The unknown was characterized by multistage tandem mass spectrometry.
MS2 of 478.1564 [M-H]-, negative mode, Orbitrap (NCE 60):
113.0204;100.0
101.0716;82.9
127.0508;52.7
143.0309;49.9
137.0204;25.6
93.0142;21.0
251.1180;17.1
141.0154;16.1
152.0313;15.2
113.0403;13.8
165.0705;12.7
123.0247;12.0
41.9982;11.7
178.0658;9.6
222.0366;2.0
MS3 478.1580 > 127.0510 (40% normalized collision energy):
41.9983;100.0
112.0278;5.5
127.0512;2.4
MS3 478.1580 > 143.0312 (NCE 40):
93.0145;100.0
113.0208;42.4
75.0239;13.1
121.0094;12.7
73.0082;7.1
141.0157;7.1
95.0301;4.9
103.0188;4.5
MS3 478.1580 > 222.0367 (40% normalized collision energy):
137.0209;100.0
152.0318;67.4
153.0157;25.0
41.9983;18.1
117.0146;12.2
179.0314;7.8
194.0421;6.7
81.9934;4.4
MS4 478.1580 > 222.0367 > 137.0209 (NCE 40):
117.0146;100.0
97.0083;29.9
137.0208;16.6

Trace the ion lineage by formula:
C26H22F2N3O4- -(C21H15F2NO2)-> C5H7N2O2-
C26H22F2N3O4- -(C19H17N3O3)-> C7H5F2O-
C26H22F2N3O4- -(C15H16N2O2)-> C11H6F2NO2- -(C3H3NO2)-> C8H3F2-
formula: C26H23F2N3O4
smiles: CC(NC(=O)C(O)c1cc(F)cc(F)c1)C(=O)NC1C(=O)N(C)c2ccccc2-c2ccccc21
